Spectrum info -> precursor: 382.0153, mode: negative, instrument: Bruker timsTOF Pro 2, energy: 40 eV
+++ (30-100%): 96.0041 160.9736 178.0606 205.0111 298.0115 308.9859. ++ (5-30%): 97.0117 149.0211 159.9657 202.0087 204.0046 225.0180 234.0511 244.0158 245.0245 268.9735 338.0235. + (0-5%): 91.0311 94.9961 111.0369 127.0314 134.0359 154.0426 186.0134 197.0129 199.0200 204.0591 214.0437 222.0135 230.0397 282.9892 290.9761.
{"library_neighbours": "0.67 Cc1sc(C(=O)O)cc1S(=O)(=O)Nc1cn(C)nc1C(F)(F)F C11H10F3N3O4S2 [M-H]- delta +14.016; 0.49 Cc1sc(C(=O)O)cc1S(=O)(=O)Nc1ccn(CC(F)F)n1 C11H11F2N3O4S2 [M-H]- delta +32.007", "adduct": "[M-H]-", "neutral_mass": "383.0221", "formula": "C12H12F3N3O4S2", "fragments": "338.0235 C11H11F3N3O2S2-, 204.0046 C6H4F2N3OS-, 202.0087 C6H5FN3O2S-, 178.0606 C6H7F3N3-, 160.9736 C5H5O2S2-, 97.0117 C5H5S-, 94.9961 C5H3S-", "groups": "carboxylic acid, sulfonamide, thiophene, pyrazole, trifluoromethyl", "smiles": "CCn1ncc(NS(=O)(=O)c2cc(C(=O)O)sc2C)c1C(F)(F)F"}
